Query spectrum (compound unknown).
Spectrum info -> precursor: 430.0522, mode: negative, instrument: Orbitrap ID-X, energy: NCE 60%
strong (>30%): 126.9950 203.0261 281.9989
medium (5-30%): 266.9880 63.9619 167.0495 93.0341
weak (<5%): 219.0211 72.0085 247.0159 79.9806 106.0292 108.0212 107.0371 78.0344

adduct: [M-H]-
formula: C21H18ClNO5S
smiles: O=C(O)C(Cc1ccccc1)NS(=O)(=O)c1ccc(Oc2ccccc2Cl)cc1
